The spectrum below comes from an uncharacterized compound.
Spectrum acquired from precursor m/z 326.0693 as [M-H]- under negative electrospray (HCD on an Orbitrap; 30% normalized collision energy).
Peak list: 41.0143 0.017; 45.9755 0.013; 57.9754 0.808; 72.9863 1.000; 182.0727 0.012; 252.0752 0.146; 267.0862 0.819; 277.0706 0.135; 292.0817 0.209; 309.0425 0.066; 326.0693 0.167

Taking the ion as [M-H]-, the neutral mass is 326.0693 + 1.0073 = 327.0766 Da.
Considering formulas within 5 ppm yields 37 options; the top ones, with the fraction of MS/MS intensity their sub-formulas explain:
C13H12F3N5S +0.1 ppm, 100%
C9H17F4NO5S +0.7 ppm, 64%
C9H18ClN5O4S -0.7 ppm, 100%
C15H18FNO2S2 +0.8 ppm, 64%
C10H19ClFN5S2 +3.5 ppm, 62%
Result: C13H12F3N5S (+0.1 ppm, RDBE 9). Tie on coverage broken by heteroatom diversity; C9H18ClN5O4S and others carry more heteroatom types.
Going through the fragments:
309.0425 C13H8F3N4S-, loss of ammonia (H3N)
267.0862 C12H10F3N4-, loss of CHNS
252.0752 C12H9F3N3-, loss of CH2N2S
72.9863 CHN2S-, loss of C12H10F3N3
57.9754 CNS-, loss of C12H11F3N4
Parts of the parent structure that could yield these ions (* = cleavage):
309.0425 *C(=S)NNc1nc(-c2cccc(C)c2)cc(C(F)(F)F)n1
267.0862 *NNc1nc(-c2cccc(C)c2)cc(C(F)(F)F)n1
252.0752 *Nc1nc(-c2cccc(C)c2)cc(C(F)(F)F)n1
72.9863 *NC(N)=S
Formula C13H12F3N5S - structure Cc1cccc(-c2cc(C(F)(F)F)nc(NNC(N)=S)n2)c1.
